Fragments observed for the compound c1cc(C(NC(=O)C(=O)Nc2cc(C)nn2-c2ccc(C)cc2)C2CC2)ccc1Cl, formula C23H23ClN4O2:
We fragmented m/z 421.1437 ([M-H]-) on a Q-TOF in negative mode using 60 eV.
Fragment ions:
65.016 64
106.066 100
111.000 14
155.061 8
186.105 52
186.115 11
187.104 13
Collision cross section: 209.4
